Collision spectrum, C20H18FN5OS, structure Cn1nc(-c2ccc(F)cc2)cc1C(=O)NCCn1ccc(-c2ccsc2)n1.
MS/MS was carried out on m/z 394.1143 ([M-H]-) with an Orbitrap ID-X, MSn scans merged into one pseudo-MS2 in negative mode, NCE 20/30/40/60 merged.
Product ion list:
- 394.1140; 5
- 218.0392; 14
- 175.0672; 4
- 149.0178; 100
- 121.0118; 7
- 120.0040; 4
- 100.0193; 2
- 94.9962; 5
- 65.0145; 2
- 56.9803; 3
- 54.0347; 11
- 41.9984; 3
